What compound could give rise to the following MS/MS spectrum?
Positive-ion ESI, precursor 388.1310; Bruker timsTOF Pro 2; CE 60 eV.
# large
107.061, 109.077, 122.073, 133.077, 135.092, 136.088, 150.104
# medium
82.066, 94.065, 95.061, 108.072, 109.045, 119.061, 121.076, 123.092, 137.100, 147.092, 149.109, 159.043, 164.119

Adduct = [M+H]+
Precursor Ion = C17H21F3N3O2S+
Formula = C17H20F3N3O2S
Smiles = CN(C1CCCc2c1cnn2C)S(=O)(=O)Cc1ccccc1C(F)(F)F
